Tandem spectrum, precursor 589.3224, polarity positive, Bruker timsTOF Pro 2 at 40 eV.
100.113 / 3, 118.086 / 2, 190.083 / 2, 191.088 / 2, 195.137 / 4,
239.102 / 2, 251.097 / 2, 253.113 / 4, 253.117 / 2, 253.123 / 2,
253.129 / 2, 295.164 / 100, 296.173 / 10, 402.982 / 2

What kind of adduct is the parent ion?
[2M+H]+
So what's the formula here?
C15H22N2O4
Assign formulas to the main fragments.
295.164 C15H23N2O4+
Can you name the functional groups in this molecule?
lactam, tertiary amine, piperazine
Give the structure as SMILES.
CC(C)N1C(=O)CN(Cc2cc(=O)c(O)co2)CC1(C)C
Assigned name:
4-[(5-hydroxy-4-oxo-4H-pyran-2-yl)methyl]-6,6-dimethyl-1-(propan-2-yl)piperazin-2-one
